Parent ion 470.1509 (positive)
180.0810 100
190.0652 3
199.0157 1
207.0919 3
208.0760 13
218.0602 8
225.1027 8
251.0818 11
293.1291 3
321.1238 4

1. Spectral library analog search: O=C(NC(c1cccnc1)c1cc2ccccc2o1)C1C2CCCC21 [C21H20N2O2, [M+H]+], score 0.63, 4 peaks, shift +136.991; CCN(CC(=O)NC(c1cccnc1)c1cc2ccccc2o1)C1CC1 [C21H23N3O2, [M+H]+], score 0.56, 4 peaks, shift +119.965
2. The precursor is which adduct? [M+H]+
3. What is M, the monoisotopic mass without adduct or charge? 469.1425
4. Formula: C22H20F5N3O3
5. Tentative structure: CC(C)(C(=O)NCC(F)(F)C(F)(F)F)C(=O)NC1C(=O)Nc2ccccc2-c2ccccc21
6. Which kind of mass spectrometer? Orbitrap ID-X
7. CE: NCE 30
